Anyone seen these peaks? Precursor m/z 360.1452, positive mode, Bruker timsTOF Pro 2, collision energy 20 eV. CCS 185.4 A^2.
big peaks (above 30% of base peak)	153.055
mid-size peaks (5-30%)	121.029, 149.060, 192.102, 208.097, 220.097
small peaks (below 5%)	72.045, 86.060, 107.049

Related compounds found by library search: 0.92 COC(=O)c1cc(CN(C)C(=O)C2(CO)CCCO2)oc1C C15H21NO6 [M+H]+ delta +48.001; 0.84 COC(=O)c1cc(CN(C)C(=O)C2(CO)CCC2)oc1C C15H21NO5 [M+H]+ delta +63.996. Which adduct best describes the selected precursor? [M+H]+. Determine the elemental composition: C19H21NO6. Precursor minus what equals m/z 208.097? C8H8O3. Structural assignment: COC(=O)c1cc(CN(C)C(=O)C2Oc3ccccc3OC2C)oc1C.
